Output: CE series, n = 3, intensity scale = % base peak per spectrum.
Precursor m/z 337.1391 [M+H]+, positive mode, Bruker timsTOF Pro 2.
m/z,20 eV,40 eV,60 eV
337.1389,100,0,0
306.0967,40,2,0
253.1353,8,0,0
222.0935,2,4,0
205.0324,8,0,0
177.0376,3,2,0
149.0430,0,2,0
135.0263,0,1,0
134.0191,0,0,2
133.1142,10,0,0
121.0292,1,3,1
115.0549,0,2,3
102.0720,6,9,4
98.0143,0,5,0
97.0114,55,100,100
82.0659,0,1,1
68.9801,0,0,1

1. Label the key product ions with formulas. 306.0967 C16H17FNO2S+; 133.1142 C6H14FN2+
2. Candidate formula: C17H21FN2O2S
3. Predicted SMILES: c1csc(CN2CC(F)CC2CN(C)C(=O)Cc2ccoc2)c1
